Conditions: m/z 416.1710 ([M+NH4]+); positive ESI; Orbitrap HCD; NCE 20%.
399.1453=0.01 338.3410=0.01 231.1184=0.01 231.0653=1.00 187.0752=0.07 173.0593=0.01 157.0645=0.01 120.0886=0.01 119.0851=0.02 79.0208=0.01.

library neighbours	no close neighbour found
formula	C22H22O7
fragments	231.0653 C13H11O4+, 187.0752 C12H11O2+
class	Lignans, neolignans and related compounds / Lignan lactones
np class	Shikimates and Phenylpropanoids; Lignans; Arylnaphthalene and aryltetralin lignans
smiles	COc1cc(C2c3cc4c(cc3CC3COC(=O)C32)OCO4)cc(OC)c1OC
name	Deoxypodophyllotoxin
